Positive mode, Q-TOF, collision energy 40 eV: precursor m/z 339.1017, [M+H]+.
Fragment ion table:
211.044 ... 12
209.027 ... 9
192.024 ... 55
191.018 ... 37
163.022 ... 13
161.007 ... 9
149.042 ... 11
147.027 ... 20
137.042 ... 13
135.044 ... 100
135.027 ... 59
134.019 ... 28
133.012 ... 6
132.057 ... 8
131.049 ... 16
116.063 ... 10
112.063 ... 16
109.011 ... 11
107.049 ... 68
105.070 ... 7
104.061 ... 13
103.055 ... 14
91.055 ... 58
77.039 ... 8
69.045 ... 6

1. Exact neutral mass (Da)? 338.0936
2. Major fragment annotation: 192.024 C10H8O2S+; 191.018 C10H7O2S+; 135.027 C8H7S+; 134.019 C8H6S+; 131.049 C9H7O+; 112.063 C5H8N2O+; 103.055 C8H7+; 91.055 C7H7+
3. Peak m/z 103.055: C8H7+
4. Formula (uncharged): C15H18N2O5S
5. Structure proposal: Cc1noc(C)c1NS(=O)(=O)c1cc(C(=O)O)ccc1C(C)C
